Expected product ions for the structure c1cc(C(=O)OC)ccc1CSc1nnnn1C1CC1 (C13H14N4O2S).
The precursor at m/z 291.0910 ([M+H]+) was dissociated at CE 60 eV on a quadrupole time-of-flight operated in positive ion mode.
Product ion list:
65.039 2
77.039 33 C6H5+
78.047 24 C6H6+
89.039 13 C7H5+
90.047 36 C7H6+
91.054 32 C7H7+
105.034 3 C7H5O+
106.041 7
118.042 15
121.011 4 C7H5S+
121.065 100 C8H9O+
149.061 4 C9H9O2+
